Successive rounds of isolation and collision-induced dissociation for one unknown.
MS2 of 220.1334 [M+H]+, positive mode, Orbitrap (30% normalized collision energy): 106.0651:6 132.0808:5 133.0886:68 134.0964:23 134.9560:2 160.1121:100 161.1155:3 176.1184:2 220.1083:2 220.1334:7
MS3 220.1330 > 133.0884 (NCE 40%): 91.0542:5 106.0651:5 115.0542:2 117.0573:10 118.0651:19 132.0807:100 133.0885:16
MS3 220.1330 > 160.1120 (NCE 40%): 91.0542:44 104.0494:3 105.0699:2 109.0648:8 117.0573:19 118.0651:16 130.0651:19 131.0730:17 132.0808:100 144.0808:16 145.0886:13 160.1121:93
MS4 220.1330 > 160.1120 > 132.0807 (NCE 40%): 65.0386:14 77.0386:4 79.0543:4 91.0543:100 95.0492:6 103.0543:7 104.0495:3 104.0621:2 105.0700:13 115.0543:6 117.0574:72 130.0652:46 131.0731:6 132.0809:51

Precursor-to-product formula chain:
C13H18NO2+ -(C4H7O2)-> C9H11N+
C13H18NO2+ -(C2H4O2)-> C11H14N+ -(C2H4)-> C9H10N+
{"formula": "C13H17NO2", "smiles": "C1CCc2ccccc2N1C(C)CC(=O)O"}
